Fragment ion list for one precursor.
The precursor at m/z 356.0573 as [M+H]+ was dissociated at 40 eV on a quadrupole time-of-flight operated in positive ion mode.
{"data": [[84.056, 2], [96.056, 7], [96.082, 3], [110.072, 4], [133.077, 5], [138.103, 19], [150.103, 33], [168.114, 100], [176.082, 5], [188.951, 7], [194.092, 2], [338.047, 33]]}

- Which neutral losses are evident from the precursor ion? H2O (water) to 338.047
- Empirical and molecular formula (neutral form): C15H15Cl2N3O3
- Predicted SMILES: O=C(Nc1cc(C2CCOCC2)[nH]n1)c1c(O)cc(Cl)cc1Cl
